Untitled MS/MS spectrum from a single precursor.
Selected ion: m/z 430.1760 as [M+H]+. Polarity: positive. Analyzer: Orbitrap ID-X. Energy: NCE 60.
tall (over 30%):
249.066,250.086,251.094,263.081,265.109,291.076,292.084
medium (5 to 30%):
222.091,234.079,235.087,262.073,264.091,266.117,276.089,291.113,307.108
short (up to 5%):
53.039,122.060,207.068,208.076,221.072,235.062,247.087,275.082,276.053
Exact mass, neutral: 429.1689. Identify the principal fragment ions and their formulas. 292.084 C17H12N2O3+; 291.113 C18H15N2O2+; 291.076 C17H11N2O3+; 266.117 C17H16NO2+; 265.109 C17H15NO2+; 263.081 C16H11N2O2+; 251.094 C16H13NO2+; 250.086 C16H12NO2+. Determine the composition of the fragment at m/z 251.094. C16H13NO2+. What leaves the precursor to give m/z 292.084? C8H12NO. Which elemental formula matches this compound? C25H23N3O4. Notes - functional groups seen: amide; methoxy; benzene ring; pyridine; furan. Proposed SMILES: COc1ccc(-c2cc(C(=O)NN=C(C)c3ccc(C)o3)c3ccccc3n2)c(OC)c1.
